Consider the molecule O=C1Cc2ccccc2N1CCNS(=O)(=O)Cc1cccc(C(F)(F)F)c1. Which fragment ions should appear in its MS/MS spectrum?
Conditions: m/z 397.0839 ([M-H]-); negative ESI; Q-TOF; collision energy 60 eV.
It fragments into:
Big peaks [over 30%]	132.0450 [C8H6NO-], 144.0453 [C9H6NO-], 175.0875 [C10H11N2O-]
Mid-size peaks [5 to 30%]	78.9730 [HNO2S-], 116.0501 [C8H6N-], 131.0372 [C8H5NO-], 145.0271 [C7H4F3-], 158.0610 [C10H8NO-]
Small peaks [up to 5%]	146.0601 [C9H8NO-], 159.0426 [C8H6F3-], 302.0786
CCS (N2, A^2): 178.3
